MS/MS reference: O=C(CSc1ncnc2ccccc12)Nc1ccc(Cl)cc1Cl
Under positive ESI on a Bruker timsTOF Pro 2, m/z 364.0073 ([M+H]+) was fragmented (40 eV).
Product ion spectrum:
short [<5%]: 117.0578	118.0550	290.0245 | medium [5-30%]: 147.0561	162.0249 [C8H6N2S+]	167.0139	173.9880	175.0332 [C9H7N2S+] | tall [>30%]: 144.0690	163.0329 [C8H7N2S+]	177.0489 [C9H9N2S+]
